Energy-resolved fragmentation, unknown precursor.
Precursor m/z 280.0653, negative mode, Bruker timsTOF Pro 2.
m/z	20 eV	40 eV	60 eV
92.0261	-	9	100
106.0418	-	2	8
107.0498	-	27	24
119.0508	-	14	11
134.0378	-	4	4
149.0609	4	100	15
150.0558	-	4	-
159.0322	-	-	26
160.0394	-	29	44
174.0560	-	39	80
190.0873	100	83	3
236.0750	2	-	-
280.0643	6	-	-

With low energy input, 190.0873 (C11H12NO2-) is the prominent product ion; with high energy input, 92.0261 (C6H4O-) is.
ADDUCT	[M-H]-
FRAGMENTS	190.0873 C11H12NO2-, 174.0560 C10H8NO2-, 160.0394 C9H6NO2-, 159.0322 C9H5NO2-, 119.0508 C8H7O-, 107.0498 C7H7O-, 92.0261 C6H4O-
FORMULA	C13H15NO4S
SMILES	COc1cccc(C(=O)NC2(C(=O)O)CCSC2)c1
NAME	3-(3-methoxybenzamido)thiolane-3-carboxylic acid
